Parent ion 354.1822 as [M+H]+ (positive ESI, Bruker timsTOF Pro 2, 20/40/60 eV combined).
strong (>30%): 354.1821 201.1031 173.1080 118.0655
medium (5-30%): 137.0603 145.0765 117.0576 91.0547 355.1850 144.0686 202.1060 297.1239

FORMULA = C20H23N3O3
SMILES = CC(C)c1ccoc1C(=O)NC1CC(=O)N(C2CC2)C1c1cccnc1
